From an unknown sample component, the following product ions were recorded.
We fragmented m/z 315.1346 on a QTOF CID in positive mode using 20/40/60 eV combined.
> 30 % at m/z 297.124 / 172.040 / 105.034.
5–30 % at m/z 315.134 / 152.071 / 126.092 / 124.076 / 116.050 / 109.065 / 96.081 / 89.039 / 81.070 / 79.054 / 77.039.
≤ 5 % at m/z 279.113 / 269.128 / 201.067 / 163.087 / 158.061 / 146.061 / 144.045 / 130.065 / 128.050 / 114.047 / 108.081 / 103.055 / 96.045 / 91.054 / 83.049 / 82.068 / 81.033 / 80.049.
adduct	[M+H]+
formula	C17H18N2O4
smiles	O=C(O)CC1CCCN(C(=O)c2cc(-c3ccccc3)on2)C1
